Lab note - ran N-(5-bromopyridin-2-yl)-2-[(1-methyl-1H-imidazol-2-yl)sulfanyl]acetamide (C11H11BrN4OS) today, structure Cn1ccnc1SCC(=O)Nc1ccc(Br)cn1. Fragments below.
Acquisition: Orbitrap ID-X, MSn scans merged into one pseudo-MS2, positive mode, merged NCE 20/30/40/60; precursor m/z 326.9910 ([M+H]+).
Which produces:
42.0339  36 = C2H4N+
69.0447  24 = C3H5N2+
71.9902  208 = C2H2NS+
76.0181  55 = C5H2N+
79.0416  28 = C5H5N+
82.0525  81 = C4H6N2+
83.0603  90 = C4H7N2+
95.0603  72 = C5H7N2+
113.0169  145 = C4H5N2S+
115.0324  41 = C4H7N2S+
127.0324  433 = C5H7N2S+
134.0475  22 = C7H6N2O+
155.0274  999 = C6H7N2OS+
155.9443  69 = C5H3BrN+
157.9600  25 = C5H5BrN+
172.9712  24 = C5H6BrN2+
173.9549  164
184.9709  336 = C6H6BrN2+
212.9659  628 = C7H6BrN2O+
326.9914  27 = C11H12BrN4OS+
